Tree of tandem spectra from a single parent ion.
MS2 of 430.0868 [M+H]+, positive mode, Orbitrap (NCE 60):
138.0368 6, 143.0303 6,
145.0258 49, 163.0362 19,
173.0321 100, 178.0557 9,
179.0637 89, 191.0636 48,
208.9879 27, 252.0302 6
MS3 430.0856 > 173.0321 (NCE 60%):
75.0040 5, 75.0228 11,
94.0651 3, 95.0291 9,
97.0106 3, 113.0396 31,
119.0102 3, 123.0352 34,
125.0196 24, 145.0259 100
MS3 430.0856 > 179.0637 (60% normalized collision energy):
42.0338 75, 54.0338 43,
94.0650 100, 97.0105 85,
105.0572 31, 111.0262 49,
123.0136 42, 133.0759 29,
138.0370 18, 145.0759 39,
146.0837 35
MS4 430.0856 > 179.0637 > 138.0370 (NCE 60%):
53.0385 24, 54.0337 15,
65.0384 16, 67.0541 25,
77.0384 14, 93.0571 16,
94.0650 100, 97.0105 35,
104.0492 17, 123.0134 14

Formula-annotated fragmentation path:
C18H19F3N3O2S2+ -(C9H8F3NO2S)-> C9H11N2S+ -(C2H3N)-> C7H8NS+
Q: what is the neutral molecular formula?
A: C18H18F3N3O2S2
Q: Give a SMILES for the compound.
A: C(F)(F)(F)c1cccc(S(=O)(=O)NCCn2nc(C)c(-c3ccsc3)c2C)c1
